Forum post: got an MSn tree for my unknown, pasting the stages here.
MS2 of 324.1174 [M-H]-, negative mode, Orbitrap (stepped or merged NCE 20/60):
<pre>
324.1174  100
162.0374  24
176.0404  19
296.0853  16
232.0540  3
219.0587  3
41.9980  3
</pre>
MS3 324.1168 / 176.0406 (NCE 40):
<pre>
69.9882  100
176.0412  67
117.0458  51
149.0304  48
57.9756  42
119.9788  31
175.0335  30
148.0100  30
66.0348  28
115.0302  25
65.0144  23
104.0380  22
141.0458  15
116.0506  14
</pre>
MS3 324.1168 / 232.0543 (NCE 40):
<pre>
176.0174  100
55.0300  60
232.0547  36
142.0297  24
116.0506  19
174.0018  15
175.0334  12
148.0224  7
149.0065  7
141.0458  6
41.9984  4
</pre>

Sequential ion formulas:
C18H18N3OS-, minus C9H10NO gives C9H8N2S-
C18H18N3OS-, minus C7H8 gives C11H10N3OS-
{"formula": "C18H19N3OS", "smiles": "Cn1c(NCc2ccccc2)nc2sc3c(c2c1=O)CCCC3"}
